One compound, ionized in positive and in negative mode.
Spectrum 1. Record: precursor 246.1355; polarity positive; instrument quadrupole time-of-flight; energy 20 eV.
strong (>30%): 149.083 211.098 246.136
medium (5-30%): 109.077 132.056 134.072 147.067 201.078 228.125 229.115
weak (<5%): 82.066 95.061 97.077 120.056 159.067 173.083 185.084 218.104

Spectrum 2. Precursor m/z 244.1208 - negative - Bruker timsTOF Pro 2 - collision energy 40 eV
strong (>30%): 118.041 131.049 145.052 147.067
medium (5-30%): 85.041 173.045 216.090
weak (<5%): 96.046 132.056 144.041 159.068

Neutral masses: 245.1282 from 246.1355 as [M+H]+, 245.1281 from 244.1208 as [M-H]-.
Provide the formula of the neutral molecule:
C12H15N5O
Note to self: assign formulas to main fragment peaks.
from the [M+H]+ precursor, 228.125 C12H14N5+, 211.098 C12H11N4+, 201.078 C10H9N4O+, 149.083 C7H9N4+, 132.056 C7H6N3+
Connectivity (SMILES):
NC1(C(=O)NCc2nc3cccnc3[nH]2)CCC1
